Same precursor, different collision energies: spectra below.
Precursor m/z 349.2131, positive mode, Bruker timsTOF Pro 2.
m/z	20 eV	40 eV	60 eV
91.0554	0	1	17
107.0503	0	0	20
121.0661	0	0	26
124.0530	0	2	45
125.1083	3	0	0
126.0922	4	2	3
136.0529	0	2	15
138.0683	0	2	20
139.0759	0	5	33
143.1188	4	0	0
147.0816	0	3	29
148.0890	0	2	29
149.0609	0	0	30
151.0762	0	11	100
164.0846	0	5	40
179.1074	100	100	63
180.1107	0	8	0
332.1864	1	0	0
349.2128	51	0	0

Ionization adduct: [M+H]+. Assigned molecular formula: C19H28N2O4. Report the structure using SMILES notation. COc1ccc(C(C)(C)C(=O)NC2CCC(=O)NC2(C)C)cc1OC.
